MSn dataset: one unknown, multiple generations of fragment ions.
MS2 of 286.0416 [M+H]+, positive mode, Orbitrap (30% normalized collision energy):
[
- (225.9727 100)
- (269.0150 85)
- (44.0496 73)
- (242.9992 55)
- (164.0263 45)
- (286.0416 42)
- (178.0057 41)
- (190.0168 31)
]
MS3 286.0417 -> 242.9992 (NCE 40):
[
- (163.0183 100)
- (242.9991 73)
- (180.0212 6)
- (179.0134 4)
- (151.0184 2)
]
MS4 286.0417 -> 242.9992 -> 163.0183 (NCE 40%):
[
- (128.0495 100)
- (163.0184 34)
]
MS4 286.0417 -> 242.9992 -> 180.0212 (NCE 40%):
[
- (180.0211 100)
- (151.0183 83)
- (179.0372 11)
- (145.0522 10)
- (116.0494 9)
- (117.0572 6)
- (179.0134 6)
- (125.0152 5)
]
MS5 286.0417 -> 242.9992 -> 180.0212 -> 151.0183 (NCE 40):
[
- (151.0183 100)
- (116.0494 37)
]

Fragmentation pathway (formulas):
C11H13ClN3O2S+ -(C2H5N)-> C9H8ClN2O2S+ -(H2NO2S)-> C9H6ClN+
FORMULA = C11H12ClN3O2S
CLASS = Organoheterocyclic compounds / Isoquinolines and derivatives
SMILES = NCCNS(=O)(=O)c1ccc(Cl)c2ccncc12
